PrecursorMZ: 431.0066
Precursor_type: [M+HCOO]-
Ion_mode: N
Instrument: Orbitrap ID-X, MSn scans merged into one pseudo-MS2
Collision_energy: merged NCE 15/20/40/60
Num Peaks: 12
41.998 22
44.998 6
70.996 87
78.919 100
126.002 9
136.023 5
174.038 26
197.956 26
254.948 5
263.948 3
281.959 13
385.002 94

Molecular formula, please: C18H15BrN2OS. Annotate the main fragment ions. 385.002 C18H14BrN2OS-, 197.956 C7H5BrNO-, 174.038 C10H8NS-, 78.919 Br-, 41.998 CNO-. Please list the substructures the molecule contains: amide, benzene ring, thiazole, aryl bromide. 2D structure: Cc1nc(-c2ccccc2)sc1CNC(=O)c1cccc(Br)c1.
